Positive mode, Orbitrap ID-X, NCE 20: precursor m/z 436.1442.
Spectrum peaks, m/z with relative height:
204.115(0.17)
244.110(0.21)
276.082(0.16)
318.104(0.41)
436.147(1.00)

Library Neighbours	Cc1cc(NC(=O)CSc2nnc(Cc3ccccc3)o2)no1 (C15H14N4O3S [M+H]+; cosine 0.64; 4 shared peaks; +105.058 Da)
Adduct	[M+H]+
Candidate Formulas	C17H24F2N3O6P (-0.4 ppm), C22H27ClNO4P (+0.7 ppm), C22H21N5O3S (+0.9 ppm), C15H25ClF3N3O6 (-3.4 ppm), C17H29Cl2F2NO5 (-5.0 ppm); 107 CHNOPSFCl formulas within 5 ppm
Formula	C22H21N5O3S
Precursor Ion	C22H22N5O3S+
Smiles	Cc1c(NC(=O)CSc2nnc(Cc3ccccc3)o2)c(=O)n(-c2ccccc2)n1C
